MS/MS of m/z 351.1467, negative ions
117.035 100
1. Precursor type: [M-H]-
2. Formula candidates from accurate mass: C13H25ClF4N2O2 (-0.3 ppm), C19H20N4O3 (+1.2 ppm), C11H21F5N4O3 (+1.7 ppm), C12H17FN10O2 (+5.6 ppm), C14H26F2N4S2 (-7.7 ppm); 59 CHNOPSFCl formulas within 10 ppm
3. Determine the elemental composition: C19H20N4O3
4. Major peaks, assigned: 117.035 C8H5O-
5. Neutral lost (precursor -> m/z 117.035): C11H14N4O2
6. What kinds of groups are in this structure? amide, lactam, benzene ring, furan, imidazole
7. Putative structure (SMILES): CN1C(=O)CC(CNC(=O)c2cc3ccccc3o2)C1c1nccn1C
8. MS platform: Bruker timsTOF Pro 2
9. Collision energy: 60 eV
10. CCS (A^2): 188.2
